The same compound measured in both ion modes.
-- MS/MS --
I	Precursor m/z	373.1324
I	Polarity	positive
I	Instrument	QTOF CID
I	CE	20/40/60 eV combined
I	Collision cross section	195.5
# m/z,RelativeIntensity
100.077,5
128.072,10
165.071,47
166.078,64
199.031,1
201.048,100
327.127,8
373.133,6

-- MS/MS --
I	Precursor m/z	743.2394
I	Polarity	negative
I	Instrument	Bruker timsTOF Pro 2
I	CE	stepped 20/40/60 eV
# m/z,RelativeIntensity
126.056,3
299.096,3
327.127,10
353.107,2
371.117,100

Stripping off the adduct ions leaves 372.1251 from 373.1324 as [M+H]+, 372.1233 from 743.2394 as [2M-H]-.
1. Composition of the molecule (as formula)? C20H21ClN2O3
2. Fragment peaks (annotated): from the [M+H]+ precursor, 327.127 C19H20ClN2O+, 201.048 C13H10Cl+, 166.078 C13H10+, 165.071 C13H9+, 128.072 C6H10NO2+
3. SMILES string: O=C(CN1CCCC1C(=O)O)NC(c1ccccc1)c1cccc(Cl)c1
